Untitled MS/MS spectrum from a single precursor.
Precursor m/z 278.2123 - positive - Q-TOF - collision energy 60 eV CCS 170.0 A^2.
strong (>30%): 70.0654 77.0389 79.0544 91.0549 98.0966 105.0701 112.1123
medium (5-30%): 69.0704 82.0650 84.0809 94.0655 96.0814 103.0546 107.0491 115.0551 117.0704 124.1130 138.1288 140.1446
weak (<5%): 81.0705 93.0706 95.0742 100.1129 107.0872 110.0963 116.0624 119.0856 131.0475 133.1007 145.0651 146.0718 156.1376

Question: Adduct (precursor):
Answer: [M+H]+
Question: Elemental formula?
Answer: C17H27NO2
Question: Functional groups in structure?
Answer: alcohol, tertiary amine, benzene ring, piperidine
Question: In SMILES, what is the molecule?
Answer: Cc1ccc(OCC(O)CN2CCC(C)CC2)cc1C
